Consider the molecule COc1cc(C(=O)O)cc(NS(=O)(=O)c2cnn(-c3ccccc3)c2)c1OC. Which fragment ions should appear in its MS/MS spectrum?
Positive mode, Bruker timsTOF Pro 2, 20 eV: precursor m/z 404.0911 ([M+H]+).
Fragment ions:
strong (>30%): 197.069
medium (5-30%): 180.067 182.046 [C8H8NO4+] 386.081 [C18H16N3O5S+]
weak (<5%): 180.061 322.123
CCS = 279.4
